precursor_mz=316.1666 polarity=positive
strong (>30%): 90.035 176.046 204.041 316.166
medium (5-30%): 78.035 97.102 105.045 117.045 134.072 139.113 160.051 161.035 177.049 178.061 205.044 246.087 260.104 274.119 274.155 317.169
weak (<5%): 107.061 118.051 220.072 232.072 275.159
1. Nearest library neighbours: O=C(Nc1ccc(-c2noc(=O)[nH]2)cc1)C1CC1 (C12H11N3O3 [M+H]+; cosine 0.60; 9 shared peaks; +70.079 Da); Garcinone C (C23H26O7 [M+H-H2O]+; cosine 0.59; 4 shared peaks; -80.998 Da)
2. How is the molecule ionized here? [M+H-H2O]+
3. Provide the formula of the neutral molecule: C17H23N3O4
4. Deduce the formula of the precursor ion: C17H22N3O3+
5. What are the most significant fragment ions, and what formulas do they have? 204.041 C9H6N3O3+, 176.046 C8H6N3O2+, 90.035 C6H4N+
6. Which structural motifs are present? amide; alcohol; benzene ring
7. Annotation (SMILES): CCCC(O)(CCC)CC(=O)Nc1cccc(-c2noc(=O)[nH]2)c1
8. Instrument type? Bruker timsTOF Pro 2
9. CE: 20/40/60 eV combined
10. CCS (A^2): 189.6
